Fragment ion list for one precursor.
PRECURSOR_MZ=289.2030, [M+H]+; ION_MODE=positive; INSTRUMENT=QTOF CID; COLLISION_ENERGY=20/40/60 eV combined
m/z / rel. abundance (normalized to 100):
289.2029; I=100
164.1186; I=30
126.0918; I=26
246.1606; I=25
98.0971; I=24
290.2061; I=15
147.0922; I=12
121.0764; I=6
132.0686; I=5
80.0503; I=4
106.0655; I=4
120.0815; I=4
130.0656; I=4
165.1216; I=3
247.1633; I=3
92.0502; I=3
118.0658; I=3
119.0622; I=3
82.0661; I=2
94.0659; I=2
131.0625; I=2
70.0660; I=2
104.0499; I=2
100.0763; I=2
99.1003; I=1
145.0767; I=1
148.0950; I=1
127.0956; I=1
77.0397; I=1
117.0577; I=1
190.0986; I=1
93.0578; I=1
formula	C16H24N4O
smiles	CC1NCCCC1C(=O)N1CCNCC1c1cccnc1
